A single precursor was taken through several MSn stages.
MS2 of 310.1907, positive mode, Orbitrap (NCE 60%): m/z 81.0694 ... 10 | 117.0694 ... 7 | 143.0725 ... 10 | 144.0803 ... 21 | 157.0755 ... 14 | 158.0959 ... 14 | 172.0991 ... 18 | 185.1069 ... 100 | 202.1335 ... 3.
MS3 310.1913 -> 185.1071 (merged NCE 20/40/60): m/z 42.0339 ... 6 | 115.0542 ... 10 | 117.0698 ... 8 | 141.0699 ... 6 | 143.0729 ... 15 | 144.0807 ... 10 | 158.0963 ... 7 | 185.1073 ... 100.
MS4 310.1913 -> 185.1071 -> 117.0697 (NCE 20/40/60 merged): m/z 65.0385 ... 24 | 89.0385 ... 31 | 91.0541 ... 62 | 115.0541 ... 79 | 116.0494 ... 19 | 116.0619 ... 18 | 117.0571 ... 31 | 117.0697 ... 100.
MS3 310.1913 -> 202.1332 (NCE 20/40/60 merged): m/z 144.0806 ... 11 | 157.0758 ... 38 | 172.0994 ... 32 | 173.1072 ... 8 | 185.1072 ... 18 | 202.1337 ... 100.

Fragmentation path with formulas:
C19H24N3O+ -(C7H11NO)-> C12H13N2+
C19H24N3O+ -(C7H8O)-> C12H16N3+
What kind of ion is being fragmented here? [M+H]+
Which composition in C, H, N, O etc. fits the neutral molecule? C19H23N3O
Q: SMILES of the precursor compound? Cn1nccc1-c1ccc(CCNC(=O)C2CC=CCC2)cc1
